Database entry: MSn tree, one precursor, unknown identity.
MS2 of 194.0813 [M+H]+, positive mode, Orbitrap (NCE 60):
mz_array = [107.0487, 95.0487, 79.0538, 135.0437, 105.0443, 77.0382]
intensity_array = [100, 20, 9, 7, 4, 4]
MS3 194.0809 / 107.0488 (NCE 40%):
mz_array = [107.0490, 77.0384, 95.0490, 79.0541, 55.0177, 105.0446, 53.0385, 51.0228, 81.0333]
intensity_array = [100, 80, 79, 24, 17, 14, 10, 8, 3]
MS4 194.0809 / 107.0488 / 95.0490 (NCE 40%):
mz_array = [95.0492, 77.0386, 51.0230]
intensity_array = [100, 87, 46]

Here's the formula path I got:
C10H12NO3+, minus C3H5NO2 gives C7H7O+, minus C gives C6H7O+
{"formula": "C10H11NO3", "smiles": "CC(=O)NCc1ccc(C(=O)O)cc1", "name": "4-(acetamidomethyl)benzoic acid"}
